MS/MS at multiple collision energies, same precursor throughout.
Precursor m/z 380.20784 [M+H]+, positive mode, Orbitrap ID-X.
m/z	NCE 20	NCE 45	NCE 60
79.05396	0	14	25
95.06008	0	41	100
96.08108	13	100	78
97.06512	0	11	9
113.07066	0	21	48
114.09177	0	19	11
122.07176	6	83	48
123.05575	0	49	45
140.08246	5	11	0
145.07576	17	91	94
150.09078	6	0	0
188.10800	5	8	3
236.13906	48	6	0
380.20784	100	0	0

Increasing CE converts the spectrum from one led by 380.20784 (C21H26N5O2+) to one led by 95.06008 (C5H7N2+).
Formula:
C21H25N5O2
Give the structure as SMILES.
Cc1cc(CC(=O)NC2CC(Cn3ccnc3-c3ccccc3)CC2O)n[nH]1
